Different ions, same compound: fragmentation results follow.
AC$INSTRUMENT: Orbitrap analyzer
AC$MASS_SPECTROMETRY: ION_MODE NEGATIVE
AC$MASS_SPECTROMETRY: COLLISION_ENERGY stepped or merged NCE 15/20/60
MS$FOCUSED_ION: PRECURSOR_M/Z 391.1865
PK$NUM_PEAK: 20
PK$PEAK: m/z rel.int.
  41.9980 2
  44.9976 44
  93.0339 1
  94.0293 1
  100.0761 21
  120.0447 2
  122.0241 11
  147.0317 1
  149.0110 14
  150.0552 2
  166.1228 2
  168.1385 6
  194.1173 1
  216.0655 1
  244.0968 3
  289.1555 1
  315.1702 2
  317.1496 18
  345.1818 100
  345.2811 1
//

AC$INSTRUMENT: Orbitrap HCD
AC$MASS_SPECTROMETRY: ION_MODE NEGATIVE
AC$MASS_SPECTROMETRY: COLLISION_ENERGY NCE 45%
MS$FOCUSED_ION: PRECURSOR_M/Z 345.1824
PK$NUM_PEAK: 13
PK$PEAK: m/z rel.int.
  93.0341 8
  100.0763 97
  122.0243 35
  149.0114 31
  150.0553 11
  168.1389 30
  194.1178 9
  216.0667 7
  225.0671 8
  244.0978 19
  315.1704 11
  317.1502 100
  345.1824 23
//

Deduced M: 346.1883 from 391.1865 as [M+HCOO]-; 346.1897 from 345.1824 as [M-H]-.
1. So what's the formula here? C19H26N2O4
2. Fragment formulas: from the [M-H]- precursor, 317.1502 C17H21N2O4-; 168.1389 C10H18NO-; 149.0114 C7H3NO3-; 122.0243 C6H4NO2-; 100.0763 C5H10NO-
3. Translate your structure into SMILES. CC(C)(C)C(=O)N1CCC(C(=O)Nc2ccc3c(c2)OCCO3)CC1
